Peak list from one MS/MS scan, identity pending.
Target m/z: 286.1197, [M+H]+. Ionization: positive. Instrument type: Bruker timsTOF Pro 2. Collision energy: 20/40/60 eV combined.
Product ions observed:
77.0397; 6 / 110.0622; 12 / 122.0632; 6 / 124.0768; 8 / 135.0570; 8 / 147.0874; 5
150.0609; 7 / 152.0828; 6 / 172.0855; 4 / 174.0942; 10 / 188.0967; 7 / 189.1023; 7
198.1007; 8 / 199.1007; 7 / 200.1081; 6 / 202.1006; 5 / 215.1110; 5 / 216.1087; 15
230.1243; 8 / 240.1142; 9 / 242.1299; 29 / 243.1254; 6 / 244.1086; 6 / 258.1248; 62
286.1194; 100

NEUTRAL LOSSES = CO (carbon monoxide) to 258.1248
FORMULA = C15H15N3O3
GROUPS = furan
SMILES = Cc1cc(-c2noc(-c3noc4c3CCCC4)n2)c(C)o1
